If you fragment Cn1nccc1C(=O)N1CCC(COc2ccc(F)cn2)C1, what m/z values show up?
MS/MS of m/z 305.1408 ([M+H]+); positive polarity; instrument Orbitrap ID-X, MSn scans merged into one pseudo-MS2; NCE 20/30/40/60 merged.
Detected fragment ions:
52.0181 (22), 53.0021 (44), 54.0337 (226), 56.0130 (21), 66.0211 (23), 67.0541 (103), 98.0399 (86), 109.0394 (999), 110.0599 (96), 114.0347 (43), 126.0348 (30), 138.0660 (28), 179.0979 (45), 192.1131 (421), 223.0878 (219), 305.1411 (257)
